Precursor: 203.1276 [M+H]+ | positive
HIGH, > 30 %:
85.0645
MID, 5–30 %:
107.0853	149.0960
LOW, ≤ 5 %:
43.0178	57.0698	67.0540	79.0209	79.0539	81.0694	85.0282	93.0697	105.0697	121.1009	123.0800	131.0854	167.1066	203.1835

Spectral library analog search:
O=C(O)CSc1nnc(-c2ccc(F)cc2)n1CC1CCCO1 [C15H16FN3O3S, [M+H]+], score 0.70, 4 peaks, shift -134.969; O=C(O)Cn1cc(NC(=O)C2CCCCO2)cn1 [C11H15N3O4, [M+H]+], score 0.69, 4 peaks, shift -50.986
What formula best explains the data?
C10H18O4
Which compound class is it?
Fatty alcohols
Identify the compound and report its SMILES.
CC(O)CCC(O)CC1CCC(=O)O1
Instrument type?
Orbitrap ID-X
Energy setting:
NCE 20
